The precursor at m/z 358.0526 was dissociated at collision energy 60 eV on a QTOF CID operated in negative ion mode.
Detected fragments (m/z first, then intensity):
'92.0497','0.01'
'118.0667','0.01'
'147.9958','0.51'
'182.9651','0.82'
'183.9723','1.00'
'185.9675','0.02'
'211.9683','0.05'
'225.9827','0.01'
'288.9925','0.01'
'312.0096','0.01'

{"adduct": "[M-H]-", "precursor_ion": "C18H14Cl2N3O-", "fragments": "211.9683 C9H4Cl2NO-; 183.9723 C8H4Cl2N-; 182.9651 C8H3Cl2N-; 147.9958 C8H3ClN-", "formula": "C18H15Cl2N3O", "rdbe": "12", "smiles": "Clc1ccc2[nH]c(C(=O)N3CCCC3c3ccncc3)cc2c1Cl"}
